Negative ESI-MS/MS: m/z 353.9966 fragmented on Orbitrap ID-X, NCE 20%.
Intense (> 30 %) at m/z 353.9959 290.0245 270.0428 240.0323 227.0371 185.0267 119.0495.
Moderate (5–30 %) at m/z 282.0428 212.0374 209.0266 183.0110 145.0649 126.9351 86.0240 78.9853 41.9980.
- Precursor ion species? [M-H]-
- MONOISOTOPIC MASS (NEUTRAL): 355.0048
- Elemental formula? C12H15Cl2NO5S
- PRECURSOR_FORMULA: C12H14Cl2NO5S-
- Annotate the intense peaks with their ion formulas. 290.0245 C11H13ClNO4S-, 227.0371 C10H11O4S-, 185.0267 C8H9O3S-
- What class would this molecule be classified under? Benzene and substituted derivatives / Benzenesulfonyl compounds
- Give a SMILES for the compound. CS(=O)(=O)c1ccc(C(O)C(CO)NC(=O)C(Cl)Cl)cc1
- Can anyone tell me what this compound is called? thiamphenicol
